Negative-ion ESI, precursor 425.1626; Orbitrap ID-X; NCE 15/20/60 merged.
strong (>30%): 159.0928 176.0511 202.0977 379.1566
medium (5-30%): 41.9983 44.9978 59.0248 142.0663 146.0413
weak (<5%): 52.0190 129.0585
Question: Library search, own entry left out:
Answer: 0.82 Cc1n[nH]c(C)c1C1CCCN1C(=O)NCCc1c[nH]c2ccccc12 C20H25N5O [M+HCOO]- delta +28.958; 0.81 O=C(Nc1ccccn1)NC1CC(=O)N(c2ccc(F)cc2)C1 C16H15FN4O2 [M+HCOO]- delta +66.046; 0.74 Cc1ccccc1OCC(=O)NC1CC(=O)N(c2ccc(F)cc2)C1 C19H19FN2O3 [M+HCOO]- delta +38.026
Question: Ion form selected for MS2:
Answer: [M+HCOO]-
Question: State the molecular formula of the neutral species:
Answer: C21H21FN4O2
Question: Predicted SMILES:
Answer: O=C(NCCc1c[nH]c2ccccc12)NC1CC(=O)N(c2ccc(F)cc2)C1
